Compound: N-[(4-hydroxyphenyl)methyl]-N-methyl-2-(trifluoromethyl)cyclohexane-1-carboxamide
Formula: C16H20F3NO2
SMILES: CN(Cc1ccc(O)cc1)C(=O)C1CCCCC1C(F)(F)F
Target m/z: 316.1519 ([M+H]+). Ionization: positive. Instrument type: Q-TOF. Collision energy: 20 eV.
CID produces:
107.049,100 [C7H7O+]
190.105,7 [C9H14F2NO+]
210.111,93 [C9H15F3NO+]
222.111,5 [C10H15F3NO+]
316.153,13 [C16H21F3NO2+]
CCS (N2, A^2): 165.9
